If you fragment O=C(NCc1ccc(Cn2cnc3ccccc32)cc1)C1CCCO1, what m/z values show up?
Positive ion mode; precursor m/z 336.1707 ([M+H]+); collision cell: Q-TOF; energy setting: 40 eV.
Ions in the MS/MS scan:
#peak_mz;intensity
71.050;23
91.055;11
93.071;13
118.066;9
119.073;49
120.082;100
130.066;3
145.103;2
161.097;4
172.076;3
190.123;39
200.107;5
218.118;14
